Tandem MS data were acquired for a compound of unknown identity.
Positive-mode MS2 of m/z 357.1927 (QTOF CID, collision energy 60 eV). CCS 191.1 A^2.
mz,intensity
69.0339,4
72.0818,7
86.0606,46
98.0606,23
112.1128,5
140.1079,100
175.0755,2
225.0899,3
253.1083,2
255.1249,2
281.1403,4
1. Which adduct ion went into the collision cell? [M+H]+
2. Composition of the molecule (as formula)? C19H24N4O3
3. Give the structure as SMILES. COc1ccccc1-c1cc(NC(=O)C(C(C)C)N2CCCC2=O)n[nH]1
